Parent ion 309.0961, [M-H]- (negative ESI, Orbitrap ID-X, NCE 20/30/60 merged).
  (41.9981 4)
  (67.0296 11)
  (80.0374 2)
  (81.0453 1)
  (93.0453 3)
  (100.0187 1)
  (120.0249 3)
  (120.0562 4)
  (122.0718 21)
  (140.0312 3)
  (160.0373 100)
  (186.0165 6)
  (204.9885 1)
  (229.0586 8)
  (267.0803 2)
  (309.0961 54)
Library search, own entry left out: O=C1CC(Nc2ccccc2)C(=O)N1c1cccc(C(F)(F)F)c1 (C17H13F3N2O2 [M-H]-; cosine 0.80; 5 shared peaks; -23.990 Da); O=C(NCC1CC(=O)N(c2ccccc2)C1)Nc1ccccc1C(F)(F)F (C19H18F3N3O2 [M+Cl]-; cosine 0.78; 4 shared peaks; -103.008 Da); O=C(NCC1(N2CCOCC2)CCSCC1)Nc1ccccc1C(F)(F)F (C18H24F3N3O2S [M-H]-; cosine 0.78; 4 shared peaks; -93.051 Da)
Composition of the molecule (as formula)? C14H13F3N4O
Can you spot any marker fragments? 41.9981 = cyanate
Proposed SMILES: O=C(Nc1ccccc1C(F)(F)F)N1CCn2cncc2C1
